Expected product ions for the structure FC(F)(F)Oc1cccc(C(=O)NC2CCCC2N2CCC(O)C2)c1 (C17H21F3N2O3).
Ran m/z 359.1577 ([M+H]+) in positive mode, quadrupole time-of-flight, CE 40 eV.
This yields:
[154.1238 0.023],
[161.0222 0.027],
[163.0377 0.022],
[189.0169 1.000],
[206.0431 0.658],
[272.0903 0.322]
